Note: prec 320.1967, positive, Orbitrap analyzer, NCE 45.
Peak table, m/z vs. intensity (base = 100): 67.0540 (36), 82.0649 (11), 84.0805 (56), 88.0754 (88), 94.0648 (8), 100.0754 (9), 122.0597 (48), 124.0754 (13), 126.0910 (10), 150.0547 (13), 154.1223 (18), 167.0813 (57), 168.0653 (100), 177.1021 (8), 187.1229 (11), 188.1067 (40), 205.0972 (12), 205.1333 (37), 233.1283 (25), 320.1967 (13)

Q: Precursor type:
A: [M+H]+
Q: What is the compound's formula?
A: C17H25N3O3
Q: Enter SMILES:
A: O=C(NCC1(N2CCOCC2)CCC1)c1noc2c1CCCC2
Q: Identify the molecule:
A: N-{[1-(morpholin-4-yl)cyclobutyl]methyl}-4,5,6,7-tetrahydro-1,2-benzoxazole-3-carboxamide
